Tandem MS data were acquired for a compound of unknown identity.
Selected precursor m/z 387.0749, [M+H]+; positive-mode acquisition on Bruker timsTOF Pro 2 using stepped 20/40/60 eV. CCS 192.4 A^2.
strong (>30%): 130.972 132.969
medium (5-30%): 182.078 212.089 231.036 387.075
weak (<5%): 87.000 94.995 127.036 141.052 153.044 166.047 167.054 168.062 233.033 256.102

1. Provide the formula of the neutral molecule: C17H17ClF2N2O2S
2. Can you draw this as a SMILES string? O=C(CN1CCOC(c2ccc(F)cc2F)C1)NCc1ccc(Cl)s1
